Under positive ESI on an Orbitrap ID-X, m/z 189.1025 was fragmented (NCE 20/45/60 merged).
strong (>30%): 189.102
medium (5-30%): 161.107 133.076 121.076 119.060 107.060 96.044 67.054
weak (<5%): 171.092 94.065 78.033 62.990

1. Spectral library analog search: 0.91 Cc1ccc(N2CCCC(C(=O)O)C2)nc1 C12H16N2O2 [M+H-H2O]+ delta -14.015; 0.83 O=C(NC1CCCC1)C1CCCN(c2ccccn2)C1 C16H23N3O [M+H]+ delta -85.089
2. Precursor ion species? [M+H-H2O]+
3. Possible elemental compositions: C11H14N2O2 (+1.3 ppm), C8H15FN2O3 (-4.3 ppm)
4. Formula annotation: C11H14N2O2
5. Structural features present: carboxylic acid, pyridine, piperidine
6. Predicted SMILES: c1ccnc(N2CCCC(C(=O)O)C2)c1
